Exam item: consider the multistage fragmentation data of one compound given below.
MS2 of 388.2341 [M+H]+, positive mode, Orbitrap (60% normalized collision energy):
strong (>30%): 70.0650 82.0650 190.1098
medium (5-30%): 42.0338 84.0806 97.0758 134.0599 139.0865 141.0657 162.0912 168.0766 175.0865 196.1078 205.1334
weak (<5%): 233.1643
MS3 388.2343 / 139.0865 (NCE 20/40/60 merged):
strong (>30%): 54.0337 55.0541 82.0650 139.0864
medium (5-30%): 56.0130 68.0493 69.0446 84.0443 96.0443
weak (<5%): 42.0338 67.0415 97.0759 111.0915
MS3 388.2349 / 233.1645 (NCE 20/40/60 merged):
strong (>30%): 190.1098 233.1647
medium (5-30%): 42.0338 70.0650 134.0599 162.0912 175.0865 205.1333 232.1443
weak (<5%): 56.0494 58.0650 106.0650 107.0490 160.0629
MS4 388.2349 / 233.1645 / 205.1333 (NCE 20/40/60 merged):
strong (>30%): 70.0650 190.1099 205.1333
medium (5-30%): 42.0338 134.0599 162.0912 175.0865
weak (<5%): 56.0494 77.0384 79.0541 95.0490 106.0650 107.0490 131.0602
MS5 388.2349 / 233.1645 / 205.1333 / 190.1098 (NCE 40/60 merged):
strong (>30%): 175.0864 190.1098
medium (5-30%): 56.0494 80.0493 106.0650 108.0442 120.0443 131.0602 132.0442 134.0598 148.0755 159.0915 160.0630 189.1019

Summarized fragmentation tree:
C20H30N5O3+, minus C6H9N3O2 gives C14H21N2O+, minus C2H4 gives C12H17N2O+, minus CH3 gives C11H14N2O+
formula: C20H29N5O3
smiles: c1(=O)n(C)c(NCCCN2CCN(c3ccccc3OC)CC2)cc(=O)n1C
name: urapidil
